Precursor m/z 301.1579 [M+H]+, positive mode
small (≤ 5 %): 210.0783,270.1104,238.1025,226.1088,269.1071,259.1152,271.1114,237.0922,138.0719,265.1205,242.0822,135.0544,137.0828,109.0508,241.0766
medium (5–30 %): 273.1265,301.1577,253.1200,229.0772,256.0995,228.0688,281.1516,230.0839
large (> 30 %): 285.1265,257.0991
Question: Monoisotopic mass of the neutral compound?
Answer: 300.1499
Question: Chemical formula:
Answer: C15H17FN6
Question: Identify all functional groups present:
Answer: aniline nitrogen, benzene ring, imidazole, pyrimidine, aryl fluoride
Question: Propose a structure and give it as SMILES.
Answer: CCn1cnc2c(Nc3cc(F)cc(N(C)C)c3)ncnc21
Question: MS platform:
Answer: Bruker timsTOF Pro 2
Question: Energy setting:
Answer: 40 eV
Question: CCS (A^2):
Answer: 173.4
